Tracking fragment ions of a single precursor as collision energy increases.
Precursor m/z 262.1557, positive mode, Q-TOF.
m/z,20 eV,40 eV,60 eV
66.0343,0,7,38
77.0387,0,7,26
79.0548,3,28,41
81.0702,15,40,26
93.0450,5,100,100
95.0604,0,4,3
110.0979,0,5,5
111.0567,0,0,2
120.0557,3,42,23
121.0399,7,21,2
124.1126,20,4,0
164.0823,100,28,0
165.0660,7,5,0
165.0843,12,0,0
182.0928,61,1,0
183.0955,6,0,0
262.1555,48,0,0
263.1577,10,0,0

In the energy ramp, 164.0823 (C8H10N3O+) starts as the base peak and 93.0450 (C5H5N2+) ends as it.
ADDUCT: [M+H]+
FRAGMENTS: 182.0928 C8H12N3O2+; 164.0823 C8H10N3O+; 124.1126 C8H14N+; 121.0399 C6H5N2O+; 120.0557 C6H6N3+; 93.0450 C5H5N2+; 81.0702 C6H9+; 79.0548 C6H7+
FORMULA: C14H19N3O2
SMILES: Cc1cnc(C(=O)N2CCOC3(CCCC3)C2)cn1
